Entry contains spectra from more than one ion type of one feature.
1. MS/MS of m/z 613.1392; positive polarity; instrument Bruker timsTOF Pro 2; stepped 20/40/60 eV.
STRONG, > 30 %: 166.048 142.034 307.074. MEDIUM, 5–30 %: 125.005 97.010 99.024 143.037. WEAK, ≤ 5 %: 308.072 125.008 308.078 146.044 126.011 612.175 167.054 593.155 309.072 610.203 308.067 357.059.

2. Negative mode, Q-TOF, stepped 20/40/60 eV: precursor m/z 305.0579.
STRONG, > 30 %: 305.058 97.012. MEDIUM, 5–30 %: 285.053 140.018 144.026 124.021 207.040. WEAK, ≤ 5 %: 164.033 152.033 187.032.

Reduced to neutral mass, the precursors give 306.0660 from 613.1392 as [2M+H]+, 306.0652 from 305.0579 as [M-H]-.
{"formula": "C12H13F3N2O2S", "fragments": "from the [2M+H]+ precursor, 166.048 C6H7F3NO+; 97.010 C5H5S+", "smiles": "Cc1ccc(C(=O)NC2CC(=O)N(CC(F)(F)F)C2)s1"}
